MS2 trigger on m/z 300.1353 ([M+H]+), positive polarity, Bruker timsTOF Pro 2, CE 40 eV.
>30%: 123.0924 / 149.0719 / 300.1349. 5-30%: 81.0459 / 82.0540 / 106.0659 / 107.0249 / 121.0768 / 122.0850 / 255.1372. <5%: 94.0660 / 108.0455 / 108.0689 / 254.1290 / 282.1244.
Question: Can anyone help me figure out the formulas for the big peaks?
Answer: 149.0719 C8H9N2O+; 123.0924 C7H11N2+; 81.0459 C4H5N2+
Question: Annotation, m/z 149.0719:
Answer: C8H9N2O+
Question: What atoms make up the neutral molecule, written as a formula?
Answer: C16H17N3O3
Question: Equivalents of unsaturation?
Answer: 10
Question: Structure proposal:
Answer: c1cc(NC(=O)c2cnc3n2CCCC3)ccc1CC(=O)O
